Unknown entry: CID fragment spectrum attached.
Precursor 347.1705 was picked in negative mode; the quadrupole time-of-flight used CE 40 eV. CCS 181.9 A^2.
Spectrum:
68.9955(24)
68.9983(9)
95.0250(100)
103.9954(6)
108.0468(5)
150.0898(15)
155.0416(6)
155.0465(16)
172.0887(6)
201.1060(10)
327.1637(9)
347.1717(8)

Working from [M-H]-: M = 347.1705 + 1.0073 = 348.1778 Da.
43 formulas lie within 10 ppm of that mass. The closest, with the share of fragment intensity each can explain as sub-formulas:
C10H21FN10O3 -1.3 ppm, 85%
C15H23F3N4O2 +1.3 ppm, 92%
C15H26F2N4OS -5.1 ppm, 84%
C14H25FN4O5 -9.0 ppm, 85%
Flag: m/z 68.9955 has no C10H21FN10O3-derived formula; C15H23F3N4O2 gives CF3-.
Assigned: C15H23F3N4O2; ppm error +1.3; rings + double bonds 5.
Explaining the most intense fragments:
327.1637 C15H21F2N4O2-, loss of hydrogen fluoride (FH)
201.1060 C9H14FN2O2-, loss of C6H8F2N2
103.9954 C3F2NO-, loss of C12H22FN3O
68.9955 CF3-, loss of C14H22N4O2
Matched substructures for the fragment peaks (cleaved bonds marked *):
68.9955 *C(F)(F)F
Assigned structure N(CC(F)(F)F)C(=O)CN1CC(CO)C(c2cnn(C(C)C)c2)C1; molecular formula C15H23F3N4O2.
